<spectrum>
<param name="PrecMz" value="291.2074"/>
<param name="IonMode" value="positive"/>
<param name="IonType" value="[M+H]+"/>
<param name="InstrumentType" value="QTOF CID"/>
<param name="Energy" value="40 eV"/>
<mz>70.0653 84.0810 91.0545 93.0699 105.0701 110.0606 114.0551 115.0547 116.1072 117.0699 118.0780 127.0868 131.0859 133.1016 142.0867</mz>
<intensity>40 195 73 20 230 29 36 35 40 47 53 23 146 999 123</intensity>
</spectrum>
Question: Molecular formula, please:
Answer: C17H26N2O2
Question: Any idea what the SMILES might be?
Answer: COC1CCN(C(=O)NC(C)c2cc(C)ccc2C)CC1
Question: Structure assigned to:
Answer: N-[1-(2,5-dimethylphenyl)ethyl]-4-methoxypiperidine-1-carboxamide
